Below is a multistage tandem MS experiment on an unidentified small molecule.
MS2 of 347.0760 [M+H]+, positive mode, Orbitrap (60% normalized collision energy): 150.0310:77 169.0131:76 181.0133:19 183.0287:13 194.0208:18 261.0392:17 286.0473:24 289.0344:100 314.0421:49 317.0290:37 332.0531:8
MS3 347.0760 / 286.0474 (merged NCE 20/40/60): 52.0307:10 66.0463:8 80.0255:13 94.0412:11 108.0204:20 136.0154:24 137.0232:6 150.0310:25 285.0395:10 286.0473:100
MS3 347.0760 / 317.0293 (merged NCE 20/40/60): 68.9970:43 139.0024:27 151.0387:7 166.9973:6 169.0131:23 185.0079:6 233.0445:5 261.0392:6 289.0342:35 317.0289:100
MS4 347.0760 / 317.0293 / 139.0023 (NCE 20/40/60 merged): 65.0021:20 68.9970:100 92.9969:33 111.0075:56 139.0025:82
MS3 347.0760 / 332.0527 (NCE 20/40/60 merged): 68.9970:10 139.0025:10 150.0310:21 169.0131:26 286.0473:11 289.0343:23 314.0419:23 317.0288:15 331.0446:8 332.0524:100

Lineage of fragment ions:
C17H15O8+, minus C2H5O2 gives C15H10O6+
C17H15O8+, minus C2H6 gives C15H9O8+
C17H15O8+, minus CH3 gives C16H12O8+
1. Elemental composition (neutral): C17H14O8
2. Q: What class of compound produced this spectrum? Phenylpropanoids and polyketides > Flavonoids
3. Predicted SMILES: COc1c(O)ccc(O)c1-c1cc(=O)c2c(O)cc(O)c(OC)c2o1
4. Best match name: Ganhuangenin
5. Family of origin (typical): Lamiaceae
